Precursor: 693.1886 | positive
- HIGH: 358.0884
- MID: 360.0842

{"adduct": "[2M+Na]+", "neutral_mass": "335.0991", "formula": "C17H18FNO3S", "fragments": "358.0884 C17H18FNNaO3S+", "instrument": "Bruker timsTOF Pro 2", "collision_energy": "40 eV", "ccs": "264.2"}
